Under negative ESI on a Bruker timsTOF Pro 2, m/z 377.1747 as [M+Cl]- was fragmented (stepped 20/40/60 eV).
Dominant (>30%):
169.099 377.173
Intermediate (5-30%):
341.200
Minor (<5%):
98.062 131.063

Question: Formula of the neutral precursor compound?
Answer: C19H26N4O2
Question: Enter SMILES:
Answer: CCn1c(CCNC(=O)C(C)NC(=O)C2CCC2)nc2ccccc21
